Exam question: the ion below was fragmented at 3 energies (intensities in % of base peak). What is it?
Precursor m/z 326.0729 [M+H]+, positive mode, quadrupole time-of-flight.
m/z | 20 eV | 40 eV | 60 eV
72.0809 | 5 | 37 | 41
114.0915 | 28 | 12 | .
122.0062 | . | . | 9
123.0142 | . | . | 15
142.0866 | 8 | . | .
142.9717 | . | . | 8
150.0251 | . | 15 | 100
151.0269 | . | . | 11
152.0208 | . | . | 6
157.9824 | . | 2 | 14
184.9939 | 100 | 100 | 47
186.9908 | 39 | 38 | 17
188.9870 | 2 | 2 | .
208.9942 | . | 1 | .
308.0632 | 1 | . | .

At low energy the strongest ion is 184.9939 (C7H6ClN2S+), but at high energy 150.0251 (C7H6N2S+) outgrows it.
FRAGMENTS: 184.9939 C7H6ClN2S+; 150.0251 C7H6N2S+; 114.0915 C6H12NO+; 72.0809 C4H10N+
FORMULA: C14H16ClN3O2S
SMILES: CC(=O)NC(C(=O)Nc1nc2ccc(Cl)cc2s1)C(C)C
